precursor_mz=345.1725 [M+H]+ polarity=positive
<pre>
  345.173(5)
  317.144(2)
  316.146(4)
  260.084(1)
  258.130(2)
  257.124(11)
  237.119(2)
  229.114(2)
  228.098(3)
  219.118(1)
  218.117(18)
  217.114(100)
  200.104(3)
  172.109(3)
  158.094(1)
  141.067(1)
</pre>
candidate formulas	C18H21FN4O2 (+1.1 ppm), C13H24F4N4S (-1.6 ppm), C16H20F4N4 (+8.2 ppm), C20H24O5 (+8.3 ppm); 52 CHNOPSFCl formulas within 10 ppm
formula	C18H21FN4O2
fragments	316.146 C17H19FN3O2+; 217.114 C13H14FN2+
smiles	CC1(C)CN(C(=O)C2(O)CNC2)C1c1nccn1-c1cccc(F)c1
instrument	Bruker timsTOF Pro 2
collision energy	20 eV
ccs	155.3
